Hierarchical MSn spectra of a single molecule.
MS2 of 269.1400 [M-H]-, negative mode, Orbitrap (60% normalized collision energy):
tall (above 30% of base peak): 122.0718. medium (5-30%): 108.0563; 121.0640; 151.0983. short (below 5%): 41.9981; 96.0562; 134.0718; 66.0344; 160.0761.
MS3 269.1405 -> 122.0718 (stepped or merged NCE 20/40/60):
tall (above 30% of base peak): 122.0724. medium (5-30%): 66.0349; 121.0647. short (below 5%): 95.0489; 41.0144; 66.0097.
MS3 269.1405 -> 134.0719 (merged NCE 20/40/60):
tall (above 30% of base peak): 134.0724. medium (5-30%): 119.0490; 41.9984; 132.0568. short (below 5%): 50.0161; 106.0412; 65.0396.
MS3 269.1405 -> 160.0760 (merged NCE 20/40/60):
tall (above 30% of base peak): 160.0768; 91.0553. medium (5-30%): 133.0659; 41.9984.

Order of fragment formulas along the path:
C15H17N4O- -(C9H9NO)-> C6H8N3-
C15H17N4O- -(C8H9NO)-> C7H8N3-
C15H17N4O- -(C5H7N3)-> C10H10NO-
1. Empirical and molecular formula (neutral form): C15H18N4O
2. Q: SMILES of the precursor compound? Cc1nc(C2CCN(C(=O)c3ccccc3C)C2)n[nH]1
